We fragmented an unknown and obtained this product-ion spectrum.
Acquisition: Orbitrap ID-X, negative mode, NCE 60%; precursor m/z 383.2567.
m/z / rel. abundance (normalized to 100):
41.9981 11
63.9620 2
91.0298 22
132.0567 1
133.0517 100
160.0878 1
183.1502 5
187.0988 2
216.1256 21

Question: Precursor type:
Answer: [M-H]-
Question: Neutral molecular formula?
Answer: C21H32N6O
Question: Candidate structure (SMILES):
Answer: CC(C)CN1CCCC(C(=O)NCC(Nc2ncnn3cccc23)C2CC2)C1
Question: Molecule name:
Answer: N-[2-cyclopropyl-2-({pyrrolo[2,1-f][1,2,4]triazin-4-yl}amino)ethyl]-1-(2-methylpropyl)piperidine-3-carboxamide
